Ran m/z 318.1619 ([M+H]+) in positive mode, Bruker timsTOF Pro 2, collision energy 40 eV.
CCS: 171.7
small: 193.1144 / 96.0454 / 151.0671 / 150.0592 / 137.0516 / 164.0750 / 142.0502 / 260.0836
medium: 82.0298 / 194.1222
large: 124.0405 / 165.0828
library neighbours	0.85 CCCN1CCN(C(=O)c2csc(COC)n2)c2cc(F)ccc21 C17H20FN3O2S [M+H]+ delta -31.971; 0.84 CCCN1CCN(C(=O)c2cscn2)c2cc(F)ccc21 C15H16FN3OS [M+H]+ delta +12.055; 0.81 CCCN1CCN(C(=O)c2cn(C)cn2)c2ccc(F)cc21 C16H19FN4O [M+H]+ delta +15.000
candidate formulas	C17H20FN3O2 (+2.1 ppm), C15H25FNO3P (-3.1 ppm), C12H23N5O3S (+7.8 ppm), C11H25ClFN3O4 (+9.0 ppm); 29 CHNOPSFCl formulas within 10 ppm
formula	C17H20FN3O2
fragments	194.1222 C11H15FN2+, 165.0828 C9H10FN2+, 124.0405 C6H6NO2+
rdbe	9
smiles	CCCN1CCN(C(=O)c2nc(C)oc2C)c2cc(F)ccc21
name	4-(2,5-dimethyl-1,3-oxazole-4-carbonyl)-6-fluoro-1-propyl-1,2,3,4-tetrahydroquinoxaline
